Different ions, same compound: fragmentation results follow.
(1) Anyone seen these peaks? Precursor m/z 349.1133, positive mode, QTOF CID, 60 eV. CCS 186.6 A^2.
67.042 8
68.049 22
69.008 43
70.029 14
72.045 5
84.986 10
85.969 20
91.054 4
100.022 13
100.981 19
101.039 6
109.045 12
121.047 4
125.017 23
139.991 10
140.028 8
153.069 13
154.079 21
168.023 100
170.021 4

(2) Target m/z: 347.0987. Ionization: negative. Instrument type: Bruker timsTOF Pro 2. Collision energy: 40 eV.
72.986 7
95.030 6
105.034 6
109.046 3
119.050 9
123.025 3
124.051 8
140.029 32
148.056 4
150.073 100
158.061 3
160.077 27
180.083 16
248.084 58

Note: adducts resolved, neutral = 348.1060 from 349.1133 as [M+H]+, 348.1060 from 347.0987 as [M-H]-.
{"formula": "C16H17FN4O2S", "fragments": "from the [M+H]+ precursor, 125.017 C5H5N2S+, 109.045 C7H6F+, 70.029 C3H4NO+, 69.008 C2HN2O+, 68.049 C4H6N+", "smiles": "O=C(Nc1nnc(C2CC2)s1)N1CCOC(c2ccc(F)cc2)C1"}
